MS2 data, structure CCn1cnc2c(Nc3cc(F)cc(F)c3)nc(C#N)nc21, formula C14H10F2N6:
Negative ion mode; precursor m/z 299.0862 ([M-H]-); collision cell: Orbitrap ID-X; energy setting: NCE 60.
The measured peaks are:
Product m/z | 131.023 | 153.027 | 171.042 | 177.027 | 243.036 | 269.038 | 271.054 | 283.054
relative abundance | 12 | 52 | 22 | 13 | 39 | 100 | 12 | 16
